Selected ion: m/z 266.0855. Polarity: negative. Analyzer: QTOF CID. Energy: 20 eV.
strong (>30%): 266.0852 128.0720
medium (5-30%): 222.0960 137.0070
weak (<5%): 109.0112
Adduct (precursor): [M-H]-. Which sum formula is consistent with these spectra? C13H17NO3S. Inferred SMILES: C1CCCC(C(=O)O)N1C(=O)CCc1ccsc1. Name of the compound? (2R)-1-[3-(thiophen-3-yl)propanoyl]piperidine-2-carboxylic acid.
